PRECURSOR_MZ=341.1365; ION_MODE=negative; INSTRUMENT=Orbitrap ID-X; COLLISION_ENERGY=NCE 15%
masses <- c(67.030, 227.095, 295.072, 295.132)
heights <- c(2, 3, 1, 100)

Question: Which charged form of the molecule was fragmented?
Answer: [M+HCOO]-
Question: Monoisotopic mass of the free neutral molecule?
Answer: 296.1386
Question: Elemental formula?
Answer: C15H16N6O
Question: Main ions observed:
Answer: 295.132 C15H15N6O-, 227.095 C12H11N4O-
Question: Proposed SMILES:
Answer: CCc1cc(C(=O)NCc2cccnc2-n2ccnc2)n[nH]1
